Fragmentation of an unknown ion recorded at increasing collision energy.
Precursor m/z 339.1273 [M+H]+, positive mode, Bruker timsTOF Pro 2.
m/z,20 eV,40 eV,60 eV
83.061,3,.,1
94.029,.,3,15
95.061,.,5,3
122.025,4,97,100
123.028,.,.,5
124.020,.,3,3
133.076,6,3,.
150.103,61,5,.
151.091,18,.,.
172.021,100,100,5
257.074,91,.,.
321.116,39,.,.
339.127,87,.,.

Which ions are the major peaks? 321.116 C15H15F2N4O2+, 257.074 C11H11F2N2O3+, 172.021 C7H4F2NO2+
Formula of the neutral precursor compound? C15H16F2N4O3
Output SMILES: Cn1cc(C2OCCC2NC(=O)c2ccc(OC(F)F)nc2)cn1
